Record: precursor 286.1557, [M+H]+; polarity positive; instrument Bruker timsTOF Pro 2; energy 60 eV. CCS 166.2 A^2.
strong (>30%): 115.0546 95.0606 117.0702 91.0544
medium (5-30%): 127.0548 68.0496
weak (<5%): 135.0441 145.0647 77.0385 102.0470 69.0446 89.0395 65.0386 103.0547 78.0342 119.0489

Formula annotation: C16H19N3O2
Which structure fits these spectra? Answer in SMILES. Cc1c[nH]nc1CN1CCCC1c1ccc2c(c1)OCO2
